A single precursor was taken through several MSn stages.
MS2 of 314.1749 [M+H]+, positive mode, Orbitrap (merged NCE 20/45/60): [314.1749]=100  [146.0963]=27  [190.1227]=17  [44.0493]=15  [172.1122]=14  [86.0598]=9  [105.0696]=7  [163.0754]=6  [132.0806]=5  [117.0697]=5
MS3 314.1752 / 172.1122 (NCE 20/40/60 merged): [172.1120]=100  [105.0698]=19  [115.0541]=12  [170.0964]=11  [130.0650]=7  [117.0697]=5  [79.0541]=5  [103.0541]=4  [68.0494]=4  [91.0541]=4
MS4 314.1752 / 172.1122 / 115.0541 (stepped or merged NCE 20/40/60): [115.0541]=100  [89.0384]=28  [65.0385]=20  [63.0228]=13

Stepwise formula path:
C19H24NO3+, minus C7H10O3 gives C12H14N+, minus C3H7N gives C9H7+
Question: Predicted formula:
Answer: C19H23NO3
Question: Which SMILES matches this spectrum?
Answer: COc1cccc(OCC(O)CN2CCc3ccccc3C2)c1
Question: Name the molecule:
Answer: 1-(3,4-dihydro-1H-isoquinolin-2-yl)-3-(3-methoxyphenoxy)propan-2-ol
